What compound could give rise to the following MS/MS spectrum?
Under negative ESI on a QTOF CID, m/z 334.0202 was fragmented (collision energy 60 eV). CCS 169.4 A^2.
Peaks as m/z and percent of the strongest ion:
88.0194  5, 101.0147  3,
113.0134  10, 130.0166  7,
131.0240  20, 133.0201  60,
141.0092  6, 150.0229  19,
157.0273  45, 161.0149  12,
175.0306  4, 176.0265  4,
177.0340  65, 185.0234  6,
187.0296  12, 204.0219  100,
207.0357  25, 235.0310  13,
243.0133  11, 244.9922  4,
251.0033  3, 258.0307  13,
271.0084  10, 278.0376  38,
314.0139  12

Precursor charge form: [M-H]-. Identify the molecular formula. C15H8ClF2N3O2. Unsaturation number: 12. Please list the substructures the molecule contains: amide; benzene ring; pyrimidine; aryl fluoride; aryl chloride. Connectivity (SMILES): c1(NC(=O)c2cccc(Cl)c2F)cc2c(=O)[nH]cnc2cc1F. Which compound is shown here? 3-chloro-2-fluoro-N-(7-fluoro-4-oxo-3,4-dihydroquinazolin-6-yl)benzamide.
